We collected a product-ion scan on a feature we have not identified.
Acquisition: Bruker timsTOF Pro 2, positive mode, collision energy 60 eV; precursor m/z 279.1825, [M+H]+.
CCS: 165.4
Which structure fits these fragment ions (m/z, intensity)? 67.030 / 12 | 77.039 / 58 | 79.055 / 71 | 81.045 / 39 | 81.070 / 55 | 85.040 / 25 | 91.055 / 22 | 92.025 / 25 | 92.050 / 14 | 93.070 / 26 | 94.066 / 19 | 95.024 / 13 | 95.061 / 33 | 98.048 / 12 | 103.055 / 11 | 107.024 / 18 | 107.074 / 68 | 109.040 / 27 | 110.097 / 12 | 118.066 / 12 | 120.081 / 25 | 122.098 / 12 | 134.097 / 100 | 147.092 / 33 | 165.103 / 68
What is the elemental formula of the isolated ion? C14H23N4O2+
Annotated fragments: 147.092 C9H11N2+; 109.040 C5H5N2O+; 81.070 C6H9+; 81.045 C4H5N2+; 79.055 C6H7+
Assign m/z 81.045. C4H5N2+
Q: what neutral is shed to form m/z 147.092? C5H12N2O2
What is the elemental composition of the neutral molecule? C14H22N4O2
RDBE: 6
Please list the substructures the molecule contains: amide, alcohol
Predicted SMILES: CN(C)C(=O)c1cncc(N(C)CC2CCCC2O)n1
